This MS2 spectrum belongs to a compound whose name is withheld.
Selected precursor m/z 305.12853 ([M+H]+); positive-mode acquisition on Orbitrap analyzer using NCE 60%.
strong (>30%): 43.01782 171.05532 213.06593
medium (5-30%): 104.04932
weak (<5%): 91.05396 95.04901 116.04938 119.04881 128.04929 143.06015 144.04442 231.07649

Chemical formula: C19H16N2O2. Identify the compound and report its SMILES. c1c(C(=O)c2ccc(C)cc2)c(C(C)=O)nn1-c1ccccc1.
